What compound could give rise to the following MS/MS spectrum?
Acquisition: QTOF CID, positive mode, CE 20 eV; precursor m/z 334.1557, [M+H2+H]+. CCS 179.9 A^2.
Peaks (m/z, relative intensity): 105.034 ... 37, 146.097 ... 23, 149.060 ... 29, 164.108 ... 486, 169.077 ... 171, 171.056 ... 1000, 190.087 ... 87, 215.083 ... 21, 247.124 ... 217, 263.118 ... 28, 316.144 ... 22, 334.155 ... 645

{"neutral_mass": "331.1332", "formula": "C17H18FN3O3", "rdbe": "10", "smiles": "C=CC(C)(O)C(=O)N1CC(C)(c2nnc(-c3ccccc3F)o2)C1"}
